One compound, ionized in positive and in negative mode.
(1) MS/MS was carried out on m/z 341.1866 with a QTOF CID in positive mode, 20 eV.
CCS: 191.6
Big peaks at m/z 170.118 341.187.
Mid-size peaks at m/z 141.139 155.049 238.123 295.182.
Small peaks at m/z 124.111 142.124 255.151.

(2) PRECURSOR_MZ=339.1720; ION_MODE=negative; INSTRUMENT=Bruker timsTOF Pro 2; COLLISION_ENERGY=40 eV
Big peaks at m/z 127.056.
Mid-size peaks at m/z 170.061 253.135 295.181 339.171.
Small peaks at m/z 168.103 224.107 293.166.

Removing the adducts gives 340.1793 from 341.1866 as [M+H]+, 340.1793 from 339.1720 as [M-H]-.
- From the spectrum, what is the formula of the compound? C20H24N2O3
- MS2 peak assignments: from the [M-H]- precursor, 295.181 C19H23N2O-; 293.166 C19H21N2O-; 253.135 C16H17N2O-; 170.061 C11H8NO-; 127.056 C10H7-
- Candidate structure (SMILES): CCC(C(=O)O)N1CCCC(NC(=O)c2ccc3ccccc3c2)C1
